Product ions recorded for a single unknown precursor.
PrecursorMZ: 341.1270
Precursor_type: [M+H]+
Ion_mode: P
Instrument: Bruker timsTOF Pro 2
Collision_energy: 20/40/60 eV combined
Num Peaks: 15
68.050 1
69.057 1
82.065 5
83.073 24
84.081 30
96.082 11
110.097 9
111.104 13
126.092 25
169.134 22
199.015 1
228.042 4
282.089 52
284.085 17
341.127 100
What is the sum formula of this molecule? C16H21ClN2O4
Suggested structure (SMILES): CC(=O)NC1CCCN(CCOc2ccc(C(=O)O)cc2Cl)C1
